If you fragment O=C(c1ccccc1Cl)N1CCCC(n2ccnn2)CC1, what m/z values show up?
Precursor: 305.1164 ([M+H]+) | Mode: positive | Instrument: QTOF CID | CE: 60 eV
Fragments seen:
74.016 ... 4 (C6H2+) / 75.024 ... 11 (C6H3+) / 111.000 ... 100 (C6H4Cl+) / 138.996 ... 70 (C7H4ClO+)
